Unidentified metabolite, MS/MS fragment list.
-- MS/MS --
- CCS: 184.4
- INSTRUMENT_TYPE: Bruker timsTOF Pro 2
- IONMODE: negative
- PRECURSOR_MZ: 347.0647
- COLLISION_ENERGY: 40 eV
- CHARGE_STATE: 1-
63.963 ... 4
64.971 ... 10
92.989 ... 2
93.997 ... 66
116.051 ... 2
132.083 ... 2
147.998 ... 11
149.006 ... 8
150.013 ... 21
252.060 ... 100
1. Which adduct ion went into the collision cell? [M-H]-
2. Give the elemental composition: C15H16N4O2S2
3. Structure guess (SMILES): CNS(=O)(=O)Cc1ccc(CNc2ncnc3ccsc23)cc1
